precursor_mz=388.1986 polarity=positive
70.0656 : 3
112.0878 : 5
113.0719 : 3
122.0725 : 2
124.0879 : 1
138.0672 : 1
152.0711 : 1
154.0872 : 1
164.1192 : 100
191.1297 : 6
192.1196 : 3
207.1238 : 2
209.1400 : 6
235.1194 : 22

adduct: [M+H]+
neutral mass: 387.1907
candidate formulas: C19H25N5O4 (+1.7 ppm), C17H30FN5S2 (-3.5 ppm), C15H33NO8S (-3.5 ppm), C19H25F4N3O (-5.3 ppm); 71 CHNOPSFCl formulas within 10 ppm
formula: C19H25N5O4
precursor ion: C19H26N5O4+
rdbe: 10
smiles: COc1ccc(NC(=O)NC2CCCN(c3cc(C)nn3C)C2=O)cc1OC
instrument: Bruker timsTOF Pro 2
collision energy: 40 eV
ccs: 201.6
